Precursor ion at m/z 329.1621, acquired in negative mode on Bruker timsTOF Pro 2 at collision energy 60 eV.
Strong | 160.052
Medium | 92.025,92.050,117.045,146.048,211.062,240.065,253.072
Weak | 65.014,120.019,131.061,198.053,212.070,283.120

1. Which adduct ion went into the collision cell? [M-H]-
2. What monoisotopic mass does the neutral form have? 330.1692
3. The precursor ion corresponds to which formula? C17H21N4O3-
4. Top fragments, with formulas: 253.072 C13H9N4O2-, 211.062 C11H7N4O-, 160.052 C8H6N3O-
5. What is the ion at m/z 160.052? C8H6N3O-
6. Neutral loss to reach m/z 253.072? C4H12O
7. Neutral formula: C17H22N4O3
8. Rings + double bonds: 9
9. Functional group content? ester; amide; pyridine; imidazole
10. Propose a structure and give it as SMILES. CCCCc1nc(NC(=O)c2cncc(C)c2)c(C(=O)OCC)[nH]1
